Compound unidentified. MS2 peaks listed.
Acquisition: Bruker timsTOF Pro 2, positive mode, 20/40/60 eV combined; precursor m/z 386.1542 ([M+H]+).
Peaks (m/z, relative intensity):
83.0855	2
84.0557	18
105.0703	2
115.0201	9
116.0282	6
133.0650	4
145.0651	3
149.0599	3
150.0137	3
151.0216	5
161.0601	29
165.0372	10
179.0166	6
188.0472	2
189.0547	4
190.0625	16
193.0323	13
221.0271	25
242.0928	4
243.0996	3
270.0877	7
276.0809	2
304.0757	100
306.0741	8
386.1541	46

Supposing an [M+H]+ ion, M works out to 386.1542 - 1.0073 = 385.1469 Da.
The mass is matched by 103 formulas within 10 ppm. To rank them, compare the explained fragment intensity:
C20H23N3O3S +2.4 ppm, 100%
C13H23N9OS2 +0.6 ppm, 99%
C18H28NO4PS -1.9 ppm, 97%
C19H28ClNO3S -2.4 ppm, 96%
C20H23N3O3S was retained as the molecular formula: +2.4 ppm, RDBE 11, best fragment agreement.
Interpreting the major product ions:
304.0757 C14H14N3O3S+, loss of C6H10
221.0271 C11H9O3S+, loss of C9H15N3
193.0323 C10H9O2S+, loss of C10H15N3O
189.0547 C11H9O3+, loss of C9H15N3S
179.0166 C9H7O2S+, loss of C11H17N3O
165.0372 C9H9OS+, loss of C11H15N3O2
161.0601 C10H9O2+, loss of C10H15N3OS
116.0282 C3H6N3S+, loss of C17H18O3
84.0557 C3H6N3+, loss of C17H18O3S
Interpreted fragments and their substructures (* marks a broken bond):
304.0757 *n1c(C)nnc1SCc1cc(=O)oc2c(C)c(O)ccc12
221.0271 *SCc1cc(=O)oc2c(C)c(O)ccc12
189.0547 *Cc1cc(=O)oc2c(C)c(O)ccc12
161.0601 *c1ccc2c(*)cc(=O)oc2c1C
Compound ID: 4-{[(4-cyclohexyl-5-methyl-4H-1,2,4-triazol-3-yl)sulfanyl]methyl}-7-hydroxy-8-methyl-2H-chromen-2-one; molecular formula C20H23N3O3S; SMILES Cc1c(O)ccc2c(CSc3nnc(C)n3C3CCCCC3)cc(=O)oc12
